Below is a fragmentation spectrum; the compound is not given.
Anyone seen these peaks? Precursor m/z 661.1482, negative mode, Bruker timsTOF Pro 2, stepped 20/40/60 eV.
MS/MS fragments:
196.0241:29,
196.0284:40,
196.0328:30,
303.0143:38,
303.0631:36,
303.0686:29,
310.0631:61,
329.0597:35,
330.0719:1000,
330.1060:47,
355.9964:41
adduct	[2M-H]-
formula	C16H14FN3O2S
smiles	N#Cc1cc(F)ccc1CN1CCc2ccc(S(N)(=O)=O)cc21
name	1-[(2-cyano-4-fluorophenyl)methyl]-2,3-dihydro-1H-indole-6-sulfonamide
